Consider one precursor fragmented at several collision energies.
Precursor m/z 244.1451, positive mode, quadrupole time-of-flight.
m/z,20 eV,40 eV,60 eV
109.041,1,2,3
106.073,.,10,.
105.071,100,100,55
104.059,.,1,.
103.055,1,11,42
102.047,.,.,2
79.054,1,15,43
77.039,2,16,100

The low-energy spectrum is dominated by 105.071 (C8H9+), the high-energy spectrum by 77.039 (C6H5+).
1. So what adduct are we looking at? [M+H]+
2. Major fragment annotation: 105.071 C8H9+; 103.055 C8H7+; 79.054 C6H7+; 77.039 C6H5+
3. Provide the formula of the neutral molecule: C14H17N3O
4. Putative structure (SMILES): Cc1cc(C(=O)N(C)Cc2ccccc2C)[nH]n1
5. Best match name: N,3-dimethyl-N-[(2-methylphenyl)methyl]-1H-pyrazole-5-carboxamide
